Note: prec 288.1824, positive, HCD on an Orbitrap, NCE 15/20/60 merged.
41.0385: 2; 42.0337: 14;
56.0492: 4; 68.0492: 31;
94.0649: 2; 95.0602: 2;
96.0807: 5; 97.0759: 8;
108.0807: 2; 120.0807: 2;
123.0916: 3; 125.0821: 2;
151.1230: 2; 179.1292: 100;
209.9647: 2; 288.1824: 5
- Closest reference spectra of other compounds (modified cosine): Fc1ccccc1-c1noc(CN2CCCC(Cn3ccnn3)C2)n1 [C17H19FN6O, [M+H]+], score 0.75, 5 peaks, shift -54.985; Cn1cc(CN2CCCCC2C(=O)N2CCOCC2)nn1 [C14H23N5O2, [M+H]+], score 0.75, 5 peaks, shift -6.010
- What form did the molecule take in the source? [M+H]+
- Formula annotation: C15H21N5O
- Note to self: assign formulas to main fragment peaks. 179.1292 C9H15N4+, 68.0492 C4H6N+, 42.0337 C2H4N+
- Connectivity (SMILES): Cc1cccnc1OC1CCN(Cc2cn(C)nn2)CC1
